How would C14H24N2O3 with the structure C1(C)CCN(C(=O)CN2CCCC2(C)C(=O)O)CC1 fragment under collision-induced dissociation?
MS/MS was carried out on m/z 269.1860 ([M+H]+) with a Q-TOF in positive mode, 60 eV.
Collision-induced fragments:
       m/z       相対強度         帰属
  142.0873      0.072  C7H12NO2+
  124.0765      0.046   C7H10NO+
  114.0922      0.660   C6H12NO+
  112.1128      0.036    C7H14N+
  100.1127      0.025    C6H14N+
   98.0967      0.051    C6H12N+
   96.0812      0.571    C6H10N+
   94.0657      0.056     C6H8N+
   85.0653      0.038     C5H9O+
   84.0814      1.000    C5H10N+
   82.0658      0.077     C5H8N+
   81.0579      0.042     C5H7N+
   80.0499      0.042     C5H6N+
   79.0547      0.021      C6H7+
